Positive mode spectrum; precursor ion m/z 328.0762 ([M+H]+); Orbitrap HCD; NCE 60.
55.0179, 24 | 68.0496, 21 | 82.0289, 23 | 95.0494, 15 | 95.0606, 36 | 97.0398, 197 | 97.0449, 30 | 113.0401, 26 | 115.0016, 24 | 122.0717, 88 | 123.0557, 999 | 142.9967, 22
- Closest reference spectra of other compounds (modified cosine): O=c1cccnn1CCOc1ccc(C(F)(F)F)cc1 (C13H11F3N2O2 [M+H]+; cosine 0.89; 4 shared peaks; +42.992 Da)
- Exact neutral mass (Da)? 327.0689
- Give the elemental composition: C13H14FN3O4S
- Which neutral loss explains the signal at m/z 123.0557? C7H8FNO3S
- Detected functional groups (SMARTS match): methoxy; sulfonamide; benzene ring; aryl fluoride
- Structure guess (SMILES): COc1ccc(F)cc1S(=O)(=O)NCCn1ncccc1=O
